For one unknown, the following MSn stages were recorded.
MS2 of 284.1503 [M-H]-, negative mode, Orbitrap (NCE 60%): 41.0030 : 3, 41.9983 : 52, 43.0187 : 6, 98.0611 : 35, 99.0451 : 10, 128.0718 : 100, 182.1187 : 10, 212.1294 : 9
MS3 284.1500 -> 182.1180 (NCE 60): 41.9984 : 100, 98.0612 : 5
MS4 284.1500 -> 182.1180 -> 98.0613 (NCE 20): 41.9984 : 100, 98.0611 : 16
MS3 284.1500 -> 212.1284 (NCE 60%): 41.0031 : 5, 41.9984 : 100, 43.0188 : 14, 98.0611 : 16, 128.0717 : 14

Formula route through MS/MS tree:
C14H22NO5- -(C4H6O3)-> C10H16NO2- -(C5H8O)-> C5H8NO-
C14H22NO5- -(C3H4O2)-> C11H18NO3-
{"formula": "C14H23NO5", "smiles": "O=C(O)CCN(CC1CCCO1)C(=O)C1CCCOC1"}
